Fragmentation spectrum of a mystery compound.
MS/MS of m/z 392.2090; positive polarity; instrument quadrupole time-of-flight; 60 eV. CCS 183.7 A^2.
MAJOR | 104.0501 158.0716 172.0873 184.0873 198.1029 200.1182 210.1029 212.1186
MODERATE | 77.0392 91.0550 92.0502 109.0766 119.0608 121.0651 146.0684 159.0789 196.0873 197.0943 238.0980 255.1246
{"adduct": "[M+H]+", "formula": "C22H25N5O2", "groups": "alcohol, urea, benzene ring, piperidine", "smiles": "O=C(NCc1cccc(CO)c1)N1CCCC(c2n[nH]c(-c3ccccc3)n2)C1"}
